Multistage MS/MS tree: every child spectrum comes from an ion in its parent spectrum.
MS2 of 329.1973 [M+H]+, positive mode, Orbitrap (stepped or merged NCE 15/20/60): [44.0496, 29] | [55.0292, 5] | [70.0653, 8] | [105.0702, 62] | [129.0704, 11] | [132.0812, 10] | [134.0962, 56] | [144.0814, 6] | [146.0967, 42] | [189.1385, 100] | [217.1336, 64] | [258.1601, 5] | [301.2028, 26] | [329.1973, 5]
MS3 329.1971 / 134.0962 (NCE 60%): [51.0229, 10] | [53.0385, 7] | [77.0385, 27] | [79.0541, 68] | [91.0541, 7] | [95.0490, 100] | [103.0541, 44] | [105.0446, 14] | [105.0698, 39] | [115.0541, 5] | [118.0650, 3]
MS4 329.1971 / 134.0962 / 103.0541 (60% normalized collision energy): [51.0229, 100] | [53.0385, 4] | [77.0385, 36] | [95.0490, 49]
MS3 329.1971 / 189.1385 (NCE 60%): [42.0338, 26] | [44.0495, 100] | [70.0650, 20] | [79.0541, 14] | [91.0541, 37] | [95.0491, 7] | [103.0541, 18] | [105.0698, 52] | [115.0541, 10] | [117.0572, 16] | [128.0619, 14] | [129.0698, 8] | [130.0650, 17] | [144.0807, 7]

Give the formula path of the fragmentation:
C18H25N4O2+, minus C9H13N3O2 gives C9H12N+, minus CH5N gives C8H7+
C18H25N4O2+, minus C6H8N2O2 gives C12H17N2+
Provide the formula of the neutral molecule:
C18H24N4O2
Structure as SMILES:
CC(C)c1noc(CN2CCCNC(=O)C2Cc2ccccc2)n1
